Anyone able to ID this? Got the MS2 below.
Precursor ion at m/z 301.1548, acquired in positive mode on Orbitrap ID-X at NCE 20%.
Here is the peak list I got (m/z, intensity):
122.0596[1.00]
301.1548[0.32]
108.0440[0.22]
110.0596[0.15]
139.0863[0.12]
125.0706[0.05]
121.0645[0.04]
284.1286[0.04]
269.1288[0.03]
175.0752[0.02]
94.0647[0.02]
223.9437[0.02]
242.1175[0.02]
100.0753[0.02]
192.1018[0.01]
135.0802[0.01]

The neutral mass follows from [M+H]+ as 301.1548 - 1.0073 = 300.1475 Da.
Mass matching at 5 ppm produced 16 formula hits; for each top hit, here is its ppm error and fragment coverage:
C17H20N2O3 +0.4 ppm, 99%
C10H20N8OS -1.8 ppm, 99%
C12H21ClN6O +3.3 ppm, 95%
C14H21FN2O4 -3.4 ppm, 98%
C11H21N6O2P +3.9 ppm, 95%
Tie-break: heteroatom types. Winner C17H20N2O3 (+0.4 ppm, RDBE 9); runner-up C10H20N8OS needs more element kinds.
Assigned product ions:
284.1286 C17H18NO3+, loss of ammonia (H3N)
139.0863 C7H11N2O+, loss of C10H10O2
125.0706 C6H9N2O+, loss of C11H12O2
122.0596 C7H8NO+, loss of C10H13NO2
121.0645 C8H9O+, loss of C9H12N2O2; methoxybenzyl
110.0596 C6H8NO+, loss of C11H13NO2
108.0440 C6H6NO+, loss of C11H15NO2
Suggested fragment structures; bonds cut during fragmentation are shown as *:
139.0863 *NCc1cccnc1OC
125.0706 *NCc1cccnc1O*
122.0596 *Cc1cccnc1OC
121.0645 *Cc1ccc(OC)cc1
Structure: COc1ccc(CCC(=O)NCc2cccnc2OC)cc1 (C17H20N2O3).
